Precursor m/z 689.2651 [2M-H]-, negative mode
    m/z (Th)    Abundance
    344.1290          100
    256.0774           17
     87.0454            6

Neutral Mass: 345.1358
Formula: C14H23N3O5S
Fragments: 87.0454 C4H7O2-
Groups: carboxylic acid; alcohol; sulfonamide; piperidine; pyrazole
Smiles: Cc1cnn(C)c1S(=O)(=O)N1CCC(O)(C(C)(C)C(=O)O)CC1
Instrument: Bruker timsTOF Pro 2
Collision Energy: 40 eV
Ccs: 253.7
